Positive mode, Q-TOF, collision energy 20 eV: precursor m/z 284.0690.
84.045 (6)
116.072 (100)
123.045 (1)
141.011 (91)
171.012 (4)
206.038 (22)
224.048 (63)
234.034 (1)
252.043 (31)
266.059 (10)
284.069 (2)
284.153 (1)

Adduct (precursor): [M+H]+
Exact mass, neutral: 283.0611
Formulas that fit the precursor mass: C6H13F4N3O3S (+1.2 ppm), C13H14ClNO4 (+2.1 ppm), C8H15Cl2N5O2 (+5.1 ppm), C9H12F3N3O2S (+5.3 ppm), C9H18NO5PS (-9.2 ppm); 39 CHNOPSFCl formulas within 10 ppm
Molecular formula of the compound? C13H14ClNO4
Formula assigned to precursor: C13H15ClNO4+
Predicted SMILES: COC(=O)C1(NC(=O)Cc2cc(Cl)ccc2O)CC1
